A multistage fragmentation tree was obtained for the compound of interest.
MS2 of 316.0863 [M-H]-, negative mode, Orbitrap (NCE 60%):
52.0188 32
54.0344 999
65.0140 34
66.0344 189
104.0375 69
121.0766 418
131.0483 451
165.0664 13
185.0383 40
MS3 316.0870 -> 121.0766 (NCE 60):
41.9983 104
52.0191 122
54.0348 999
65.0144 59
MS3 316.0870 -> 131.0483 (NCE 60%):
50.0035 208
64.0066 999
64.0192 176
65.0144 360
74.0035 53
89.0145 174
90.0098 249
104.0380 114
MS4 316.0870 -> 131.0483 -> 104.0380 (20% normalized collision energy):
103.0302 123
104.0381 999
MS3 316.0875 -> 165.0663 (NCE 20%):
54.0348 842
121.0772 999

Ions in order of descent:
C14H14N5O2S- -(C7H5N3O2S)-> C7H9N2-
C14H14N5O2S- -(C7H9N2O2S)-> C7H5N3- -(CHN)-> C6H4N2-
{"formula": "C14H15N5O2S", "name": "3-cyclopropyl-N-(1H-indazol-4-yl)-1-methyl-1H-pyrazole-5-sulfonamide", "smiles": "Cn1nc(C2CC2)cc1S(=O)(=O)Nc1cccc2[nH]ncc12"}
